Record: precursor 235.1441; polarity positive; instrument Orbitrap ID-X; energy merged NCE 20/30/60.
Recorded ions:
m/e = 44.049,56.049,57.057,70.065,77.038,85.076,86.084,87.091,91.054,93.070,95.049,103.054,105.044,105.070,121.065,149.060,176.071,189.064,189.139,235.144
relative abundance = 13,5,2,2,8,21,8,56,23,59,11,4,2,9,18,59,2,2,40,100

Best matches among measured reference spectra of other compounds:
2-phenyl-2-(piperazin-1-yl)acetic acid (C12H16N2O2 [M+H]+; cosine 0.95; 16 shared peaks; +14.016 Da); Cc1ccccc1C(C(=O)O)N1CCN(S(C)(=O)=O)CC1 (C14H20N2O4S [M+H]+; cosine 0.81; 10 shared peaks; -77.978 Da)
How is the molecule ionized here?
[M+H]+
Possible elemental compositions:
C13H18N2O2 (0.0 ppm), C6H18N8S (-2.9 ppm), C8H19ClN6 (+3.6 ppm), C10H19FN2O3 (-4.9 ppm)
Provide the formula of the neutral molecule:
C13H18N2O2
Annotate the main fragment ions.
189.139 C12H17N2+, 149.060 C9H9O2+, 121.065 C8H9O+, 93.070 C7H9+, 91.054 C7H7+, 87.091 C4H11N2+, 85.076 C4H9N2+, 44.049 C2H6N+
How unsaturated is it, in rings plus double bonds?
6
Putative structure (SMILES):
N1CCN(C(C(=O)O)c2cccc(C)c2)CC1
What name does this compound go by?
2-(Piperazin-1-yl)-2-(m-tolyl)acetic acid
